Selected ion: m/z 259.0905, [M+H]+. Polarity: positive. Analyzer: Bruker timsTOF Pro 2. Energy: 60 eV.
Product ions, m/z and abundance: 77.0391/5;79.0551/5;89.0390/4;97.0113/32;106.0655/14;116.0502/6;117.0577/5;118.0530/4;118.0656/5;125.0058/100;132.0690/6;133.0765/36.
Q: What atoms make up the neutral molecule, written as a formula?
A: C14H14N2OS
Q: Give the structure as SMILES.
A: Cc1ccc(C(=O)Nc2ccc3c(c2)CCN3)s1
Q: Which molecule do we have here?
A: N-(2,3-dihydro-1H-indol-5-yl)-5-methylthiophene-2-carboxamide
